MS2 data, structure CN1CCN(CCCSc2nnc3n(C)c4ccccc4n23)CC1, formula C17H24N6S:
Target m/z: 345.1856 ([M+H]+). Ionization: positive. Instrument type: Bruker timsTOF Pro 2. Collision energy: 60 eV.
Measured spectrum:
217.054 6 C10H9N4S+
189.036 20
146.071 5
145.077 5
141.139 21 C8H17N2+
113.108 79 C6H13N2+
98.084 29 C5H10N2+
70.065 100 C4H8N+
